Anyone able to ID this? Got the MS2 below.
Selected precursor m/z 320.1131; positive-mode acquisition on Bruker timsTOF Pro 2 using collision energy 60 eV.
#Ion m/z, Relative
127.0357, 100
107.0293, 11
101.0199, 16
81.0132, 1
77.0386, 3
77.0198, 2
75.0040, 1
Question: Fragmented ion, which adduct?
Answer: [M+H]+
Question: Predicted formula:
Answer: C14H19F2NO3S
Question: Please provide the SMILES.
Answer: COCCN(Cc1cccc(F)c1F)C1CCS(=O)(=O)C1
